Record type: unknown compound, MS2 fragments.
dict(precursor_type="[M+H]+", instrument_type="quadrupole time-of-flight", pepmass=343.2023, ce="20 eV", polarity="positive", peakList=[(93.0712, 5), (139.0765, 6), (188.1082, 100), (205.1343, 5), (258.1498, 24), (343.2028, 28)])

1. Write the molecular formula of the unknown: C20H26N2O3
2. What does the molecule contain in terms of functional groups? amide; lactam; benzene ring
3. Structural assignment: O=C(NCc1ccc(CN2CCCC2=O)cc1)C1CC12CCOCC2
4. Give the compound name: N-({4-[(2-oxopyrrolidin-1-yl)methyl]phenyl}methyl)-6-oxaspiro[2.5]octane-1-carboxamide
